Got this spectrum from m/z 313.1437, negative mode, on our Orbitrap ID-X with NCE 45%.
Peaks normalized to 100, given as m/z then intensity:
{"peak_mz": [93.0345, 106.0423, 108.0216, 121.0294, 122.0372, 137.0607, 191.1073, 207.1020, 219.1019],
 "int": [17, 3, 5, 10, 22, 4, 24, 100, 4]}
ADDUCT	[M-H]-
CANDIDATE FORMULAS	C19H22O4 (-2.7 ppm), C11H24ClFN4O3 (-3.6 ppm), C13H27ClO6 (+4.3 ppm); 17 CHNOPSFCl formulas within 5 ppm
FORMULA	C19H22O4
FRAGMENTS	207.1020 C12H15O3-; 191.1073 C12H15O2-; 122.0372 C7H6O2-
SMILES	O=C(CCCCc1ccc(O)cc1)CCc1ccc(O)c(O)c1
